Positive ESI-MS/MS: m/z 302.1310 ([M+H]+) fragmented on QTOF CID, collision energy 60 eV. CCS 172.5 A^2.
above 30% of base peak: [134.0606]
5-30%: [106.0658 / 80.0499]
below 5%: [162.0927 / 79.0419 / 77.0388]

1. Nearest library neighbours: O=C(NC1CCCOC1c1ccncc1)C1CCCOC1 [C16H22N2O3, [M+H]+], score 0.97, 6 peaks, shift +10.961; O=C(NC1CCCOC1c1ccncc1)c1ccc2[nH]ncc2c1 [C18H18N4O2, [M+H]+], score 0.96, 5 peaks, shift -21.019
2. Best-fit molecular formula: C16H16FN3O2
3. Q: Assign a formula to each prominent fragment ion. 80.0499 C5H6N+
4. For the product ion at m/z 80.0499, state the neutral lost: C11H11FN2O2
5. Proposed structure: O=C(NC1CCCOC1c1ccncc1)c1cncc(F)c1
